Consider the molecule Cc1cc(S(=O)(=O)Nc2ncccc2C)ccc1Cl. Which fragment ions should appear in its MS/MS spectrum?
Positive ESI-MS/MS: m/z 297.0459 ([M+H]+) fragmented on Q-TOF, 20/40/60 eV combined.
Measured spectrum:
{80.050, 26%} {81.057, 16%} {89.039, 4%} {91.042, 11%} {107.061, 15%} {108.068, 100%} {125.016, 17%} {188.978, 8%} {196.099, 6%} {231.068, 5%} {297.046, 61%}
CCS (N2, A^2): 164.6
